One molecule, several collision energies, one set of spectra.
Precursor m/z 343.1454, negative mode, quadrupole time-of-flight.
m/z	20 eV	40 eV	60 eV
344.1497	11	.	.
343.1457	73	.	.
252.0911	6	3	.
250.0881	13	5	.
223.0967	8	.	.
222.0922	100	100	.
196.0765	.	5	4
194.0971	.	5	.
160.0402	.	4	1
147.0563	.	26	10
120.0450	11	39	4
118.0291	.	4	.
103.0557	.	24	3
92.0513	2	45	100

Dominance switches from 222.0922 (C15H12NO-) to 92.0513 (C6H6N-) across the collision energy range.
Q: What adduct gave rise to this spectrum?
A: [M-H]-
Q: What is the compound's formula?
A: C22H20N2O2
Q: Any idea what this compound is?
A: N,3-diphenyl-2-(phenylformamido)propanamide
Q: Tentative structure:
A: O=C(NC(Cc1ccccc1)C(=O)Nc1ccccc1)c1ccccc1
